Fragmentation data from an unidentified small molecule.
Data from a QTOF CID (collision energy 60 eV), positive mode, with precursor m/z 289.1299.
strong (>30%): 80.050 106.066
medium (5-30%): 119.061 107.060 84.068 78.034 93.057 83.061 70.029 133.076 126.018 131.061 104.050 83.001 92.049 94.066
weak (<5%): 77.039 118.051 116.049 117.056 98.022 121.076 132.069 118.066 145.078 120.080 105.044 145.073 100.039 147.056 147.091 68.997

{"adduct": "[M+H]+", "formula": "C14H16N4O3", "smiles": "COc1cc(C(=O)N2CCNC(c3cccnc3)C2)on1"}
